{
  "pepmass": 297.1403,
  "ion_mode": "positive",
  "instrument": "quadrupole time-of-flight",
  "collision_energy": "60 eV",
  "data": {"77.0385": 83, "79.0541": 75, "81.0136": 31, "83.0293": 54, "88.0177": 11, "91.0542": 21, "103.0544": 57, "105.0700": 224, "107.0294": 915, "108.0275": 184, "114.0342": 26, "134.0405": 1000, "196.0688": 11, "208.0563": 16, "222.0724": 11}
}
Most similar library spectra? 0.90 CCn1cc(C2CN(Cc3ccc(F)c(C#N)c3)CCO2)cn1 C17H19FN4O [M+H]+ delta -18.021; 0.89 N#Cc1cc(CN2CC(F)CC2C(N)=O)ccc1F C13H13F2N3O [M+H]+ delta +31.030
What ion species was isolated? [M+H]+
Provide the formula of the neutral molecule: C18H17FN2O
Give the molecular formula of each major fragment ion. 134.0405 C8H5FN+; 107.0294 C7H4F+; 105.0700 C8H9+; 79.0541 C6H7+; 77.0385 C6H5+
Any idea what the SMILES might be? Cc1ccc(CC(=O)N(C)Cc2cc(C#N)ccc2F)cc1
